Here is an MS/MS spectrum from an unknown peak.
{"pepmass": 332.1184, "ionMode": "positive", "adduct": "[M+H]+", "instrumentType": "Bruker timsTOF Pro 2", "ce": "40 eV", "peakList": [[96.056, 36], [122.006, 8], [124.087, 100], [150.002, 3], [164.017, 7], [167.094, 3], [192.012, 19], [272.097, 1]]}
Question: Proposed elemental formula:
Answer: C15H17N5O2S
Question: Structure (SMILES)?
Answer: CCn1cnnc1CCNC(=O)c1nc(-c2cccs2)oc1C
Question: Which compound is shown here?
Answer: N-[2-(4-ethyl-4H-1,2,4-triazol-3-yl)ethyl]-5-methyl-2-(thiophen-2-yl)-1,3-oxazole-4-carboxamide
